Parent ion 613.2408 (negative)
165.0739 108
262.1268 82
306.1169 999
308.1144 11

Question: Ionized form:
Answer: [2M-H]-
Question: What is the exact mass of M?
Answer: 307.1242
Question: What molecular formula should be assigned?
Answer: C16H21NO3S
Question: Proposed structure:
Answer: O=C(O)C1CCN(C(=O)C2(c3cccs3)CCCCC2)C1
Question: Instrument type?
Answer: Bruker timsTOF Pro 2
Question: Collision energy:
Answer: stepped 20/40/60 eV
Question: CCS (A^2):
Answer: 242.0
